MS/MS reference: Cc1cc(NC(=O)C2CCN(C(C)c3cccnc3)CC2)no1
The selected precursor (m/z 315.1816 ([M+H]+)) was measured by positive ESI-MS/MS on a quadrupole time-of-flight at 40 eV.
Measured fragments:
77.0401 : 5; 78.0352 : 7; 79.0555 : 4; 80.0509 : 3; 82.0662 : 5; 84.0818 : 11; 93.0583 : 5; 94.0656 : 4; 99.0568 : 5; 106.0659 : 100; 108.0818 : 36; 112.0767 : 25; 163.0877 : 5; 191.0822 : 7
Ion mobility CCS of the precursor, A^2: 177.7
